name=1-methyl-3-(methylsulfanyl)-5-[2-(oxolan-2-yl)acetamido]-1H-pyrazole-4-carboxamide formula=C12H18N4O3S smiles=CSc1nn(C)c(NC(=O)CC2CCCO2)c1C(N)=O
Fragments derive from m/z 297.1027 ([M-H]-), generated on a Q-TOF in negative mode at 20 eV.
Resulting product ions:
111.0437 91 C6H7O2-
121.0498 52
139.0629 680 C5H7N4O-
185.0500 730 C6H9N4OS-
233.1029 22 C11H13N4O2-
251.1146 999 C11H15N4O3-
279.0921 91 C12H15N4O2S-
297.1027 929 C12H17N4O3S-
CCS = 174.0
